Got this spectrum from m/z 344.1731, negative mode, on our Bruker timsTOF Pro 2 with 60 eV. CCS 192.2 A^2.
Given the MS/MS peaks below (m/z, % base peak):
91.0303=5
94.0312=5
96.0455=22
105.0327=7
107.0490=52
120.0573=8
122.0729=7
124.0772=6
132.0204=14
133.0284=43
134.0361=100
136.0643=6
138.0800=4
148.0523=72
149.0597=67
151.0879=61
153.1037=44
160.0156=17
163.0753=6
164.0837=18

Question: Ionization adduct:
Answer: [M-H]-
Question: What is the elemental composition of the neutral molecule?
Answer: C17H23N5O3
Question: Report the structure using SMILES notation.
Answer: CC(=O)N(C)c1ccc(NC(=O)N2CCCC3C(=O)N(C)CC32)cn1
